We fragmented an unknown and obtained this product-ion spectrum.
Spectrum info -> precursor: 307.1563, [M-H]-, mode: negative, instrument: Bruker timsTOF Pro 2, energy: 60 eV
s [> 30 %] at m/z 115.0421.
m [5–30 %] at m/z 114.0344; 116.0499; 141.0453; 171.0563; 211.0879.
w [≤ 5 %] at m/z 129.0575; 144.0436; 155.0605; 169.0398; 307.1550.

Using [M-H]-, the arithmetic 307.1563 + 1.0073 gives 308.1636 Da for M.
We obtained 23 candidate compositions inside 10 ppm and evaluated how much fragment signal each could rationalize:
C18H20N4O -0.4 ppm, 100%
C8H18F2N10O +0.9 ppm, 87%
C15H21FN4O2 -4.1 ppm, 98%
C16H25N2O2P -5.8 ppm, 97%
C17H25ClN2O -6.4 ppm, 87%
Given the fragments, C18H20N4O is the most plausible formula (-0.4 ppm; RDBE 11).
How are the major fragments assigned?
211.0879 C13H11N2O-, loss of C5H8N2
141.0453 C9H5N2-, loss of C9H14N2O
116.0499 C8H6N-, loss of C10H13N3O
115.0421 C8H5N-, loss of C10H14N3O
114.0344 C8H4N-, loss of C10H15N3O
Observed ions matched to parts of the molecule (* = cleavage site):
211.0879 *C1CCN(C(=O)c2cccc3[nH]ccc23)C1
116.0499 *c1cccc2[nH]ccc12
115.0421 *c1cccc2[nH]ccc12
114.0344 *c1cccc2[nH]ccc12
Formula C18H20N4O - structure Cn1cc(CC2CCN(C(=O)c3cccc4[nH]ccc34)C2)cn1.
